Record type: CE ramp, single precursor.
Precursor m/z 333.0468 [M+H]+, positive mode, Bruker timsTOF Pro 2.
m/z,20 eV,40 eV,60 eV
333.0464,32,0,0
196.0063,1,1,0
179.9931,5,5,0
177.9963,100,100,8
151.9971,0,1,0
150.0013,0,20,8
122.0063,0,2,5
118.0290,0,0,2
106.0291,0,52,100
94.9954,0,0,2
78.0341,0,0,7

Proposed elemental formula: C16H13ClN2O2S
Compound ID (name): N-(3-chloro-4-methylphenyl)-2-(furan-2-yl)-N-methyl-1,3-thiazole-4-carboxamide
Elucidated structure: Cc1ccc(N(C)C(=O)c2csc(-c3ccco3)n2)cc1Cl
